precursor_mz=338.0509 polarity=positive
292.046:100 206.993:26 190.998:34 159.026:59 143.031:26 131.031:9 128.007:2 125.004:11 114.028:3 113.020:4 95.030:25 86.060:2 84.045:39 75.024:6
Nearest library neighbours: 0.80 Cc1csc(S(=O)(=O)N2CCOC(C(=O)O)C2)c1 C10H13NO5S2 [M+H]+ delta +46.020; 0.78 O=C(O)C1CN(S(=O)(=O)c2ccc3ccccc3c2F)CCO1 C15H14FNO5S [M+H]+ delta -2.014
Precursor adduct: [M+H]+
Exact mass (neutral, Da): 337.0432
State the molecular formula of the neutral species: C12H13F2NO6S
Neutral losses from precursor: CH2O2 (formic acid (or H2O + CO)) to 292.046
Identify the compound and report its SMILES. OC(=O)C1CN(S(=O)(=O)c2cc(F)c(OC)cc2F)CCO1
Which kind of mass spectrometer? Bruker timsTOF Pro 2
Collision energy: 20/40/60 eV combined
CCS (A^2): 164.0
